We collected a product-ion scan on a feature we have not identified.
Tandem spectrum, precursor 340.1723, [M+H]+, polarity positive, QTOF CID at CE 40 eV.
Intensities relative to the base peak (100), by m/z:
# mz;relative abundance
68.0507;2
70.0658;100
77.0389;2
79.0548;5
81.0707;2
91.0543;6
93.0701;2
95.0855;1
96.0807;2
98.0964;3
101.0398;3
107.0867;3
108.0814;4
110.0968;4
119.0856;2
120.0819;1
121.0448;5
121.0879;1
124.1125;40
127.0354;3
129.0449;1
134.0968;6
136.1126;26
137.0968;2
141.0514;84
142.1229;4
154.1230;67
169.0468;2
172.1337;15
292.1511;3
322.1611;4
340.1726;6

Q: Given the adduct [M+H]+, what is the neutral mass? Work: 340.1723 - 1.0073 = 339.1650 Da.
Elemental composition C18H23F2NO3 (+1.2 ppm, RDBE 7), picked from 35 formulas within 10 ppm.
MS2 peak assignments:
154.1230 C9H16NO+, loss of C9H8F2O2
141.0514 C8H7F2+, loss of C10H17NO3
136.1126 C9H14N+, loss of C9H10F2O3
124.1125 C8H14N+, loss of C10H10F2O3
70.0658 C4H8N+, loss of C14H16F2O3; pyrrolinium (proline/pyrrolidine immonium)
Bond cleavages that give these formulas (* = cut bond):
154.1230 *C1CCOCC1C1CCCN1*
141.0514 *CCc1cccc(F)c1F
70.0658 *C1CCCN1*
The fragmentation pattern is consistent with O=C(CCc1cccc(F)c1F)N1CCCC1C1COCCC1O, formula C18H23F2NO3.
